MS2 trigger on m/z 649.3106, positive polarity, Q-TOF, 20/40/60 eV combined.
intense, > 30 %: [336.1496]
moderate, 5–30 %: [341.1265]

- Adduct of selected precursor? [2M+Na]+
- Chemical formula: C15H21F2N3O2
- Predicted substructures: amide; urea; benzene ring; aryl fluoride
- Elucidated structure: C(=O)(NCCC(=O)NC(C)C)NCCc1ccc(F)cc1F
